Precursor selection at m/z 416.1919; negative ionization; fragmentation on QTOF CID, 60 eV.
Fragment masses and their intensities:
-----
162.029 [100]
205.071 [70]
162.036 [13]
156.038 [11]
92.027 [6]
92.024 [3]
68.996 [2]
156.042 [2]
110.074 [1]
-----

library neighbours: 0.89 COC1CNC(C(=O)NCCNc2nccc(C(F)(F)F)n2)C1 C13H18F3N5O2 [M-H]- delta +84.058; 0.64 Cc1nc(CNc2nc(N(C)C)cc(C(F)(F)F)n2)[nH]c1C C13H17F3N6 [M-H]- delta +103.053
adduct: [M+HCOO]-
neutral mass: 371.1933
formula: C17H24F3N5O
fragments: 205.071 C7H8F3N4-, 162.029 C5H3F3N3-, 156.038 C6H4F2N3-
smiles: NC1C2CCCC1CC(C(=O)NCCNc1nccc(C(F)(F)F)n1)C2
